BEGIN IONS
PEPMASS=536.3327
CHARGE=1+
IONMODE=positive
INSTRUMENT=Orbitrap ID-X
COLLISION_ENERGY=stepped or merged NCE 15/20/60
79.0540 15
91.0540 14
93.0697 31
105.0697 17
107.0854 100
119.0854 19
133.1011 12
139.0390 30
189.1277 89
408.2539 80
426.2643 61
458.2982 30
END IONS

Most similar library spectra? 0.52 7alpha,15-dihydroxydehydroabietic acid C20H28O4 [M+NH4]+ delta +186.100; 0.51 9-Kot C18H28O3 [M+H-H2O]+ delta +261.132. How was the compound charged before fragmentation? [M+NH4]+. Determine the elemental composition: C28H42N2O7. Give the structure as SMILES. COC1CCC=C(C)C(=O)Nc2cc(O)cc(c2)CC(C)CC(OC)C(O)C(C)C=C(C)C1OC(N)=O. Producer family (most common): Streptomycetaceae.
